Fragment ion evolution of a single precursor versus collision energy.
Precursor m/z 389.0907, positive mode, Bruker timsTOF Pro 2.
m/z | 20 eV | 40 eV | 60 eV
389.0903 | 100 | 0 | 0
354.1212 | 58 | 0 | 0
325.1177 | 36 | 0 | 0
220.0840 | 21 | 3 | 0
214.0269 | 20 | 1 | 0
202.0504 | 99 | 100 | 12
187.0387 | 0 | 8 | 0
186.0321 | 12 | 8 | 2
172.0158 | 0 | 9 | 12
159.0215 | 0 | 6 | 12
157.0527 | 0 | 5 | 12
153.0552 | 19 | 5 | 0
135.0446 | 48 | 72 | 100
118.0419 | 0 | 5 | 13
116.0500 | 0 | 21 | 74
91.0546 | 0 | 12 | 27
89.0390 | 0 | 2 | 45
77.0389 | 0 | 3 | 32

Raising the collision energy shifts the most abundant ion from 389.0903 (C19H18ClN2O5+) to 135.0446 (C8H7O2+).
Which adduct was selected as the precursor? [M+H]+
Formula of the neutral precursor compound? C19H17ClN2O5
Any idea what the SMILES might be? COc1cc(Cl)c(NC(=O)c2cc(-c3ccccc3OC)on2)cc1OC
